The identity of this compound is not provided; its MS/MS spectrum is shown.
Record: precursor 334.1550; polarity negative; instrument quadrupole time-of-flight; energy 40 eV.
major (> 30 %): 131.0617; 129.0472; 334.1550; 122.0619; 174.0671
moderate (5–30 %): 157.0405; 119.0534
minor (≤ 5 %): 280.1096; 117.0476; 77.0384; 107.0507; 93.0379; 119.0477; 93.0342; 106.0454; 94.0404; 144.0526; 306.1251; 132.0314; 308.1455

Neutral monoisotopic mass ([M-H]-): 334.1550 + 1.0073 = 335.1623 Da
Elemental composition C20H21N3O2 (-3.3 ppm, RDBE 12), picked from 34 formulas within 10 ppm.
Fragment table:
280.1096 C16H14N3O2-, loss of C4H6
174.0671 C9H8N3O-, loss of C11H12O
157.0405 C9H5N2O-, loss of C11H15NO
131.0617 C8H7N2-, loss of C12H13NO2
129.0472 C8H5N2-, loss of C12H15NO2
122.0619 C7H8NO-, loss of C13H12N2O
117.0476 C7H5N2-, loss of C13H15NO2
Bond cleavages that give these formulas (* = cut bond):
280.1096 *Oc1ccccc1CNC(=O)Cc1c[nH]c2ncccc12
174.0671 *NC(=O)Cc1c[nH]c2ncccc12
157.0405 *C(=O)Cc1c[nH]c2ncccc12
131.0617 *Cc1c[nH]c2ncccc12
In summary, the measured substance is O=C(Cc1c[nH]c2ncccc12)NCc1ccccc1OC1CCC1, of composition C20H21N3O2.
